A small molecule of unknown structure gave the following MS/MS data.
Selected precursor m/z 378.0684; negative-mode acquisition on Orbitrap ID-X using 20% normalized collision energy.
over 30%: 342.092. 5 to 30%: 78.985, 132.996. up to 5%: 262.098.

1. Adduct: [M+Cl]-
2. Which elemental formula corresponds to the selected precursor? C17H17ClN3O3S-
3. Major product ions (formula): 342.092 C17H16N3O3S-, 132.996 C4H5O3S-, 78.985 CH3O2S-
4. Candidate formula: C17H17N3O3S
5. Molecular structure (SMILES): CS(=O)(=O)CCC(=O)Nc1ccc(-n2cnc3ccccc32)cc1
